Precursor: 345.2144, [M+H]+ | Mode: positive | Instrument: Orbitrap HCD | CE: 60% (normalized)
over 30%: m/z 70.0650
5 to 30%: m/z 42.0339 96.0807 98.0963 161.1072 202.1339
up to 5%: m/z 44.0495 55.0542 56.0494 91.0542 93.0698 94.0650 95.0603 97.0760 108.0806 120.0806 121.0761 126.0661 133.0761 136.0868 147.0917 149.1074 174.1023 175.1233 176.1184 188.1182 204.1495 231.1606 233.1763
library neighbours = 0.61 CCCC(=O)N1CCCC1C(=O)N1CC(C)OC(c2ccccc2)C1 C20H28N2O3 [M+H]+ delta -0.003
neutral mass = 344.2073
candidate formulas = C16H24N8O (-0.5 ppm), C21H26F2N2 (+2.1 ppm), C20H31ClF2 (-3.2 ppm), C13H25FN8O2 (-3.9 ppm), C15H28F4N2O2 (-4.6 ppm); 11 CHNOPSFCl formulas within 5 ppm
formula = C16H24N8O
fragments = 202.1339 C12H16N3+; 70.0650 C4H8N+; 42.0339 C2H4N+
smiles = Cc1nc(C2CCN(C)CC2)c2n1CCN(C(=O)Cn1cnnn1)C2
